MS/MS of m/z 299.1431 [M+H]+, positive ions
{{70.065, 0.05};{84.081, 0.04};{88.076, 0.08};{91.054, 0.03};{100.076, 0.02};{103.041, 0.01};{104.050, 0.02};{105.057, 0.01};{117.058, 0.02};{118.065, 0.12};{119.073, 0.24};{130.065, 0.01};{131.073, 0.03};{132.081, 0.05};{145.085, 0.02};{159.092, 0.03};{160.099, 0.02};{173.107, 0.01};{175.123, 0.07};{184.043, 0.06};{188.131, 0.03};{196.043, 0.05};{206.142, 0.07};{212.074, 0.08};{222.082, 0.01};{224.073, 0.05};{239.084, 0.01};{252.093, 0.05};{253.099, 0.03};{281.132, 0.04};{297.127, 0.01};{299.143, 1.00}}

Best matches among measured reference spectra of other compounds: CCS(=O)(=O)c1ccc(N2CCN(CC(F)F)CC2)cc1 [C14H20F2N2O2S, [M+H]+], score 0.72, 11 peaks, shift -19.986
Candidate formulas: C22H18O (+0.2 ppm), C14H22N2O3S (+2.4 ppm), C12H27O4PS (-3.2 ppm), C9H23ClN6OS (+5.3 ppm), C9H20F2N6OS (-9.8 ppm); 31 CHNOPSFCl formulas within 10 ppm
Formula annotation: C14H22N2O3S
Write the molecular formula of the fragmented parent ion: C14H23N2O3S+
Note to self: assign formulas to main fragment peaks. 212.074 C10H14NO2S+; 175.123 C11H15N2+; 119.073 C8H9N+; 118.065 C8H8N+; 88.076 C4H10NO+
Can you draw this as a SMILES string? CCS(=O)(=O)c1ccc(N2CCN(CCO)CC2)cc1
MS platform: Bruker timsTOF Pro 2
CE: 20/40/60 eV combined
Collision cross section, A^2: 180.0
